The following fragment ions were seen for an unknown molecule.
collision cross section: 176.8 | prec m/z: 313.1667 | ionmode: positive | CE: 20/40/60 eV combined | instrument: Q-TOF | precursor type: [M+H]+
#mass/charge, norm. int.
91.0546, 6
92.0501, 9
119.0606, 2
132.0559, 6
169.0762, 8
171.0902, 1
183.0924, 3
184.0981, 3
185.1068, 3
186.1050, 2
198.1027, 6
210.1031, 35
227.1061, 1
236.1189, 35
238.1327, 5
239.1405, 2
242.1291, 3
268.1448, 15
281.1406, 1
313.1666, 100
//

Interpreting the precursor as [M+H]+ gives M = 313.1667 - 1.0073, i.e. 312.1594 Da.
Even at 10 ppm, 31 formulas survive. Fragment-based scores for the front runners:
C8H22FN8O2P +2.2 ppm, 79%
C17H20N4O2 +2.6 ppm, 83%
C9H24N6O4S +4.6 ppm, 75%
C10H17FN10O +7.5 ppm, 72%
Fragment-based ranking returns C17H20N4O2; error = +2.6 ppm, RDBE = 10.
Diagnostic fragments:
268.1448 C16H18N3O+, loss of formamide (or NH3 + CO) (CH3NO)
236.1189 C15H14N3+, loss of C2H7NO2
210.1031 C13H12N3+, loss of C4H9NO2
169.0762 C11H9N2+, loss of C6H12N2O2
92.0501 C6H6N+, loss of C11H15N3O2
Parts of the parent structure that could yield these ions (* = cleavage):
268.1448 *C1CC(OC)CN1c1ccnc(Cc2ccccc2)n1
236.1189 *C1CC(*)N(c2ccnc(Cc3ccccc3)n2)C1
169.0762 *c1ccnc(Cc2ccccc2)n1
Compound: COC1CC(C(N)=O)N(c2ccnc(Cc3ccccc3)n2)C1; Formula: C17H20N4O2
